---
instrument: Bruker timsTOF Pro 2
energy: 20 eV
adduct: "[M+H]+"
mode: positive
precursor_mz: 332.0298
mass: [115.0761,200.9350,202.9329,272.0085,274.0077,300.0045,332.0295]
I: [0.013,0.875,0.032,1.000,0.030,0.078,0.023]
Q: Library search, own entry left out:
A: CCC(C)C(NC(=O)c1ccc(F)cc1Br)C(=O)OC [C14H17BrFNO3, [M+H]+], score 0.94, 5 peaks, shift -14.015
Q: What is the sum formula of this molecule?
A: C13H15BrFNO3
Q: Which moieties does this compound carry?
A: ester, amide, methoxy, benzene ring, aryl fluoride, aryl bromide
Q: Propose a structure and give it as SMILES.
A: CCC(C)(NC(=O)c1cc(F)ccc1Br)C(=O)OC
